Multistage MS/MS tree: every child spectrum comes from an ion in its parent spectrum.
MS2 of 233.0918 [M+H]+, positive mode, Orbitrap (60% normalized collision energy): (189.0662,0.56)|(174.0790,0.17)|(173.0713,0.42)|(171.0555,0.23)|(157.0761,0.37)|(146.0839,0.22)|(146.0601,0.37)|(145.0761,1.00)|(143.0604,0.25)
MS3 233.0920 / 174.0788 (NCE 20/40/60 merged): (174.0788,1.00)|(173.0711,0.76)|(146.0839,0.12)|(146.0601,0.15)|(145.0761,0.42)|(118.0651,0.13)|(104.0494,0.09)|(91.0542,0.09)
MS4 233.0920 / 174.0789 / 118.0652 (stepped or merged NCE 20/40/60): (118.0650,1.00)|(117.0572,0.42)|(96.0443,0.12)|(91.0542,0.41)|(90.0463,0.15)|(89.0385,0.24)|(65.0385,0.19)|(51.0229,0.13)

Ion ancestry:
C12H13N2O3+, minus C2H3O2 gives C10H10N2O+
1. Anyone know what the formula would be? C12H12N2O3
2. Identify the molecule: 1-(2-methoxyphenyl)-5-methyl-1H-pyrazole-4-carboxylic acid
3. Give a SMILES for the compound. n1cc(C(=O)O)c(C)n1-c1ccccc1OC
